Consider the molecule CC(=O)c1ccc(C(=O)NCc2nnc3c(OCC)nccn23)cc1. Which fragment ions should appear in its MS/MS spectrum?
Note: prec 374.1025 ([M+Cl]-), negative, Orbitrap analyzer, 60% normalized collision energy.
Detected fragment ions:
strong (>30%): 134.0224 92.0246 91.0168 64.0060
medium (5-30%): 108.0196 107.0115 90.0088
